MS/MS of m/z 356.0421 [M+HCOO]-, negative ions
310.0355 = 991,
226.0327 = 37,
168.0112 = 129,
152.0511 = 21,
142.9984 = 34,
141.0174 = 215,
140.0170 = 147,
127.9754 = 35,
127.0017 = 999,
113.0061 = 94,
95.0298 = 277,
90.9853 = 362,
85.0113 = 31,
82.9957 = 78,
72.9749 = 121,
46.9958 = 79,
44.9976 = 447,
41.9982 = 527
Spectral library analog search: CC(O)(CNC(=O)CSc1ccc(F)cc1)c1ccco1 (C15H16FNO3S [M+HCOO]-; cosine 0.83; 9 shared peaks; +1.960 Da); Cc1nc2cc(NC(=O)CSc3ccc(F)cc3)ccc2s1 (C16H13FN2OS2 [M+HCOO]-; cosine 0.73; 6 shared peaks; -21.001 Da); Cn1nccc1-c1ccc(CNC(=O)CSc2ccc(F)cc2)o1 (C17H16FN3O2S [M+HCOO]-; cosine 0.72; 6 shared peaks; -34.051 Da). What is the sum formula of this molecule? C14H14FNO2S2. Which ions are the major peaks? 310.0355 C14H13FNO2S2-; 141.0174 C7H6FS-; 127.0017 C6H4FS-; 95.0298 C6H4F-; 41.9982 CNO-. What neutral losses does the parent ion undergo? CH2O2 (formic acid from the adduct) to 310.0355. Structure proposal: O=C(CSc1ccc(F)cc1)NCC(O)c1ccsc1. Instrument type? Orbitrap ID-X, MSn scans merged into one pseudo-MS2. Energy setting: stepped or merged NCE 15/20/40/60.
